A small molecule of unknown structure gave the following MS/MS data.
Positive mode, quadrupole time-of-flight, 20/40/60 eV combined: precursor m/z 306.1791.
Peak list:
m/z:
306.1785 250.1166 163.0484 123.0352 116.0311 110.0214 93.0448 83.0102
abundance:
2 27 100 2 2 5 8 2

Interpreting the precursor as [M+H]+ gives M = 306.1791 - 1.0073, i.e. 305.1718 Da.
15 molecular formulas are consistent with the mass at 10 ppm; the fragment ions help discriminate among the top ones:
C14H22F3N3O +1.1 ppm, 99%
C12H19N9O +1.9 ppm, 99%
C12H27N5S2 +3.4 ppm, 91%
C10H24N7O2P -3.6 ppm, 97%
C11H23N5O5 +6.2 ppm, 94%
Product-ion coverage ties C14H22F3N3O with C12H19N9O; formula assigned as C14H22F3N3O (+1.1 ppm, RDBE 4).
Product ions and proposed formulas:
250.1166 C10H15F3N3O+, loss of C4H8
163.0484 C6H6F3N2+, loss of C8H17NO
93.0448 C5H5N2+, loss of C9H18F3NO
Proposed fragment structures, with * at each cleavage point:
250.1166 *OC(C)(C)C(*)NCc1cnn(CC(F)(F)F)c1
163.0484 *Cc1cnn(CC(F)(F)F)c1
93.0448 *Cc1cnn(C*)c1
Assigned: 2,2,5,5-tetramethyl-N-{[1-(2,2,2-trifluoroethyl)-1H-pyrazol-4-yl]methyl}oxolan-3-amine / C14H22F3N3O / CC1(C)CC(NCc2cnn(CC(F)(F)F)c2)C(C)(C)O1
